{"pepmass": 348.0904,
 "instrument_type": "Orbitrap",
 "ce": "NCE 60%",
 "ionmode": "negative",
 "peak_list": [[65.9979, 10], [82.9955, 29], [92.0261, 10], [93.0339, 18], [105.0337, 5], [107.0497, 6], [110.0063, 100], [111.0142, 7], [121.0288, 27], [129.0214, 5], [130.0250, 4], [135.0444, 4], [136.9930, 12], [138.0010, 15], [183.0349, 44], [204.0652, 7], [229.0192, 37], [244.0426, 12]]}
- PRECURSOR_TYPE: [M-H]-
- Molecular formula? C17H19NO5S
- SMILES: CCOC(=O)c1sc(NC(=O)c2c(OC)cccc2OC)cc1C
